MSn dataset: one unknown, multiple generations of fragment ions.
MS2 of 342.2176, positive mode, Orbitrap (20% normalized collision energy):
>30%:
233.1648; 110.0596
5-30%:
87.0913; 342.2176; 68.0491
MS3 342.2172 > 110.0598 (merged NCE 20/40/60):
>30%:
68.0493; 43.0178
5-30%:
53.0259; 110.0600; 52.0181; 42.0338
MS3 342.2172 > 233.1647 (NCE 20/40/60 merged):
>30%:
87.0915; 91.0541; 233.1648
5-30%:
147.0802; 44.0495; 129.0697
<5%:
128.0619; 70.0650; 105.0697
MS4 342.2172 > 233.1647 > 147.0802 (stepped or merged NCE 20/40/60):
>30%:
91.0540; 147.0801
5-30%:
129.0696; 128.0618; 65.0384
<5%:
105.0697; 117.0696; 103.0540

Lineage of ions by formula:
C20H28N3O2+ -(C14H20N2O)-> C6H8NO+
C20H28N3O2+ -(C6H7NO)-> C14H21N2O+ -(C4H10N2)-> C10H11O+
Question: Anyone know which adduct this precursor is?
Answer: [M+H]+
Question: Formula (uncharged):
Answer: C20H27N3O2
Question: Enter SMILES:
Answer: Cc1noc(C)c1CN1CCN(C(=O)CCCc2ccccc2)CC1
